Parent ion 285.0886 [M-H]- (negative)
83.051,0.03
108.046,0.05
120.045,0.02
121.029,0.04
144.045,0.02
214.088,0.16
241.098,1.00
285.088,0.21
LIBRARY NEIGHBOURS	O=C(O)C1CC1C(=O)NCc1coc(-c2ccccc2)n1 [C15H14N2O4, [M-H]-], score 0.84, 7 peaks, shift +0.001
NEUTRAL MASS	286.0954
FORMULA	C15H14N2O4
PRECURSOR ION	C15H13N2O4-
FRAGMENTS	241.098 C14H13N2O2-; 108.046 C6H6NO-; 83.051 C5H7O-
SMILES	O=C(O)C1(C(=O)NCc2coc(-c3ccccc3)n2)CC1
INSTRUMENT	Bruker timsTOF Pro 2
COLLISION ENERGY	20 eV
CCS	174.6
